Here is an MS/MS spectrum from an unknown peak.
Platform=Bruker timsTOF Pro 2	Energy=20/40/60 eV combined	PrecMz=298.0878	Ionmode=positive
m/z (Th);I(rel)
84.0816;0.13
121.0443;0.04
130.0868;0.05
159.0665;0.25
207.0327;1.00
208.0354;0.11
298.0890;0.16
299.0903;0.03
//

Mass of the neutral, [M+Na]+ basis: 298.0878 - 22.9892 = 275.0986 Da
24 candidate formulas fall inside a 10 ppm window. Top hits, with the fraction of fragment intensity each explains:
C7H19ClFN5OS +1.1 ppm, 91%
C13H11F2N5 +1.2 ppm, 88%
C6H19FN5O2PS +1.7 ppm, 91%
C15H17NO2S +2.1 ppm, 96%
C11H17NO7 -7.0 ppm, 89%
The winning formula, C15H17NO2S, shows a +2.1 ppm deviation and RDBE 8.
Proposed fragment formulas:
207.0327 C8H10NNaO2S+, loss of C7H7
159.0665 C8H10NNaO+, loss of C7H7OS
Explained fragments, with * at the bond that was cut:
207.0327 *S(=O)Cc1cccc(OCC)n1
159.0665 *Cc1cccc(OCC)n1
Structure: CCOc1cccc(CS(=O)Cc2ccccc2)n1 (C15H17NO2S).
